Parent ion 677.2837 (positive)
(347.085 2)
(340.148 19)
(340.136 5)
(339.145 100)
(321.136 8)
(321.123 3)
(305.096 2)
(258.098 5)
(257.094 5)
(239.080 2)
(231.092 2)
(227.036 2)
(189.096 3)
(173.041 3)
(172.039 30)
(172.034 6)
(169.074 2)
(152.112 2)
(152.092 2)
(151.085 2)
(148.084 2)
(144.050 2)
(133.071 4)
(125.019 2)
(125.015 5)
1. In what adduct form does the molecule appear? [2M+H]+
2. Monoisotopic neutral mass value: 338.1379
3. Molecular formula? C18H18N4O3
4. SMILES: Cn1nccc1C1OCCC1NC(=O)c1cc(O)nc2ccccc12
5. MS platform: Bruker timsTOF Pro 2
6. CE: 20/40/60 eV combined
7. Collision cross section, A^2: 244.5
